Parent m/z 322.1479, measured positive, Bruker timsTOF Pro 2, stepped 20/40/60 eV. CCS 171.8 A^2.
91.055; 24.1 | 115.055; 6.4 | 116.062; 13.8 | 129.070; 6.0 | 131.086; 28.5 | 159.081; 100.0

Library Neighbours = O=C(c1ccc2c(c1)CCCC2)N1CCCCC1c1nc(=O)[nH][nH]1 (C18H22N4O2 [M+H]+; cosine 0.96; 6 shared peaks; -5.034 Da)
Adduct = [M+H]+
Candidate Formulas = C17H23NO3S (+2.4 ppm), C8H22F2N5O4P (+9.0 ppm), C15H22F3NOS (+10.0 ppm); 33 CHNOPSFCl formulas within 10 ppm
Formula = C17H23NO3S
Precursor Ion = C17H24NO3S+
Name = N-cyclopropyl-N-(2-methanesulfonylethyl)-7-methyl-2,3-dihydro-1H-indene-4-carboxamide
Smiles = Cc1ccc(C(=O)N(CCS(C)(=O)=O)C2CC2)c2c1CCC2
